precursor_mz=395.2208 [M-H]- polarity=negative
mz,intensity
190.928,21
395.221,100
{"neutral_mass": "396.2274", "candidate_formulas": "C21H28N6O2 (+1.8 ppm), C20H33ClN4O2 (-2.8 ppm), C17H36N2O6S (-3.4 ppm), C26H30F2O (+4.0 ppm), C19H38FO3PS (+4.4 ppm); 29 CHNOPSFCl formulas within 5 ppm", "formula": "C21H28N6O2", "instrument": "Orbitrap ID-X", "collision_energy": "NCE 20%"}
